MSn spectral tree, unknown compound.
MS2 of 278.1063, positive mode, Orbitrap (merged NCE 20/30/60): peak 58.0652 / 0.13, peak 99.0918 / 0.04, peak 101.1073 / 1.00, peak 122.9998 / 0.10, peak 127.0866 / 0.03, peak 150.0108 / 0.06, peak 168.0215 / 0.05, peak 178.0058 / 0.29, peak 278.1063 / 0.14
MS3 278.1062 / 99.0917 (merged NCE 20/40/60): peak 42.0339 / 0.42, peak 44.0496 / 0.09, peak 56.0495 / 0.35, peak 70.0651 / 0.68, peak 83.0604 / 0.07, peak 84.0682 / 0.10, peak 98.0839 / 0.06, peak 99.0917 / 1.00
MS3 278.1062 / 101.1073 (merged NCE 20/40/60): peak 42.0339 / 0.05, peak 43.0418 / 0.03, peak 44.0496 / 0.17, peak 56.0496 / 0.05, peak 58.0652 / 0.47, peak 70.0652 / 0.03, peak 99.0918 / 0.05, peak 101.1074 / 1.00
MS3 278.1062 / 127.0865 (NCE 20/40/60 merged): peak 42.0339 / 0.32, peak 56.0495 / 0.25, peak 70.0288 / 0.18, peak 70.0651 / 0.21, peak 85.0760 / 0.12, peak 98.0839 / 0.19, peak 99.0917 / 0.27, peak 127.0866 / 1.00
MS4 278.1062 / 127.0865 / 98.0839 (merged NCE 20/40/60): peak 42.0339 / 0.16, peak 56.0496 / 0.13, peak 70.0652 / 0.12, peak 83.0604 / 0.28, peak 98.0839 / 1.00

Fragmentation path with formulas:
C14H17ClN3O+, minus C9H6ClNO gives C5H11N2+
C14H17ClN3O+, minus C9H4ClNO gives C5H13N2+
C14H17ClN3O+, minus C8H6ClN gives C6H11N2O+, minus CHO gives C5H10N2+
1. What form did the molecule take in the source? [M+H]+
2. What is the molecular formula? C14H16ClN3O
3. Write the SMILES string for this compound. CN1CCN(C(=O)c2cc3cc(Cl)ccc3[nH]2)CC1
